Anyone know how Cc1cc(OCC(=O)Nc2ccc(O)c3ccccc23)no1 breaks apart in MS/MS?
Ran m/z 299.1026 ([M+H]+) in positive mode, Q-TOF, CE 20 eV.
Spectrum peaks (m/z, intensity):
# Ion m/z|Abund
100.0396|0.19
112.0398|0.63
140.0347|0.70
157.0653|0.73
172.0764|0.93
197.0715|0.37
200.0712|1.00
299.1038|0.15
Collision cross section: 168.5
